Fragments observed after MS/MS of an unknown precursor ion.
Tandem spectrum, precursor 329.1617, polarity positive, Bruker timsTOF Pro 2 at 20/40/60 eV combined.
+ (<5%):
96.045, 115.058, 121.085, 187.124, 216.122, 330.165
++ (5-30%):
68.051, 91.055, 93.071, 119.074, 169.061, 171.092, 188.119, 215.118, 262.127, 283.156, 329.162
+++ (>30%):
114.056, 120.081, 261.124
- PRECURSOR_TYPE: [M+H]+
- Formula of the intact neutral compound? C17H20N4O3
- Annotation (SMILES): O=C(NCc1ccc(Cn2cccn2)cc1)C1CCC(C(=O)O)N1
